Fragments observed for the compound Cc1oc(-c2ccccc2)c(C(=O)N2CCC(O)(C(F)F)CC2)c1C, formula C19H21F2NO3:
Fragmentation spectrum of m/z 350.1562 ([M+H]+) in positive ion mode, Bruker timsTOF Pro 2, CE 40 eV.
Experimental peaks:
mz        height
===================
199.076   999
114.072   152
134.078   131
178.068   118
105.034   113
107.031   58
97.045    57
87.061    51
171.081   49
143.086   37
135.062   32
117.051   26
CCS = 178.1
